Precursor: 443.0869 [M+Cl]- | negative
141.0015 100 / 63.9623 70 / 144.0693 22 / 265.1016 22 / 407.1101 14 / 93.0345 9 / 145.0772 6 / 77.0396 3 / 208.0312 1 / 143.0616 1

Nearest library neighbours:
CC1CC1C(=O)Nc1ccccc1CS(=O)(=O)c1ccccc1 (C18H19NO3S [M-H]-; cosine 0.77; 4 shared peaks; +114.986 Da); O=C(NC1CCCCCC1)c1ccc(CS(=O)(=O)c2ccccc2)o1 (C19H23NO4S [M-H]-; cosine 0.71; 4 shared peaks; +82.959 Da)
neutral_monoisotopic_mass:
408.1177
Provide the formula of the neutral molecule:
C19H24N2O4S2
Which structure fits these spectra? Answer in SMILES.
CC(C)CS(=O)(=O)Nc1ccc2c(c1)CCCN2S(=O)(=O)c1ccccc1
MS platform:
Orbitrap ID-X, MSn scans merged into one pseudo-MS2
Which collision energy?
NCE 15/20/40/60 merged
